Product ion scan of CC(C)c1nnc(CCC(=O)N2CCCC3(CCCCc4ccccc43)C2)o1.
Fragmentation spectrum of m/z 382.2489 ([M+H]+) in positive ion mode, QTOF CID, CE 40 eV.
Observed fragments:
| m/z | rel. int. | ion |
|---|---|---|
| 100.040 | 16 |  |
| 117.071 | 4 | C9H9+ |
| 129.071 | 2 | C10H9+ |
| 131.087 | 4 | C10H11+ |
| 143.086 | 2 | C11H11+ |
| 145.102 | 3 | C11H13+ |
| 157.102 | 5 | C12H13+ |
| 167.082 | 100 | C8H11N2O2+ |
| 216.176 | 10 | C15H22N+ |
| 382.249 | 3 | C23H32N3O2+ |
Collision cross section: 192.4
